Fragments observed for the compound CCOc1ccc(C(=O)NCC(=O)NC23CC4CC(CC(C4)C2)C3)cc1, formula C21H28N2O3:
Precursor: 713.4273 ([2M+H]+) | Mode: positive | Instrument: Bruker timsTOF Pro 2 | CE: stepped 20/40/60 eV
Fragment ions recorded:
strong (>30%): 135.118 [C10H15+] 152.144 [C10H18N+] 357.218 [C21H29N2O3+]
medium (5-30%): 149.061 [C9H9O2+] 206.082 [C11H12NO3+]
CCS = 281.0
